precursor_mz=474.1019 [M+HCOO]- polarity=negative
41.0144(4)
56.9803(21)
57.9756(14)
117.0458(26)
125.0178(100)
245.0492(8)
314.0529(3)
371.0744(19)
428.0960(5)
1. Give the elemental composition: C18H19N7O2S2
2. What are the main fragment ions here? 371.0744 C16H15N6OS2-; 125.0178 C5H5N2S-; 56.9803 C2HS-
3. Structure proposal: CNC(=O)NC(=O)CSc1nnc(CSc2ccc(C)nn2)n1-c1ccccc1
4. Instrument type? Orbitrap ID-X, MSn scans merged into one pseudo-MS2
5. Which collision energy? merged NCE 20/30/40/60
